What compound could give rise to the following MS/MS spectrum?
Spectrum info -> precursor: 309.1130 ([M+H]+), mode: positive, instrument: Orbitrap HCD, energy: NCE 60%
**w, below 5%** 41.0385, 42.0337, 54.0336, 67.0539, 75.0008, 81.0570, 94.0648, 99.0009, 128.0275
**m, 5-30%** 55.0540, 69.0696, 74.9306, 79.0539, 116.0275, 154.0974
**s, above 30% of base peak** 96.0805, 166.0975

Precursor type [M+H]+; M(neutral) = 309.1130 - 1.0073 = 308.1057 Da.
Taking C12H16N6O2S from the 27 candidates at 5 ppm (+0.6 ppm error, RDBE 8).
So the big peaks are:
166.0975 C8H12N3O+, loss of C4H5N3OS
154.0974 C7H12N3O+, loss of C5H5N3OS
116.0275 C3H6N3S+, loss of C9H11N3O2
69.0696 C5H9+, loss of C7H8N6O2S
55.0540 C4H7+, loss of C8H10N6O2S
Confirmed: Cc1nnc(NC(=O)Cn2nc3n(c2=O)CCCCC3)s1 (C12H16N6O2S).
